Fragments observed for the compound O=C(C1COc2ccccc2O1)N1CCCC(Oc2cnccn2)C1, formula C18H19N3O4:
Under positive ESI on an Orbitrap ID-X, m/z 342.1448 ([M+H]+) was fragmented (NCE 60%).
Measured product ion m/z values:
│ M/Z │ rel_int │
│ 43.0180 │ 0.02 │
│ 55.0180 │ 0.02 │
│ 55.0544 │ 0.02 │
│ 56.0496 │ 0.09 │
│ 67.0543 │ 0.03 │
│ 79.0544 │ 0.02 │
│ 84.0809 │ 1.00 │
│ 97.0399 │ 0.04 │
│ 107.0495 │ 0.11 │
│ 110.0968 │ 0.02 │
│ 135.0446 │ 0.55 │
│ 138.0919 │ 0.34 │
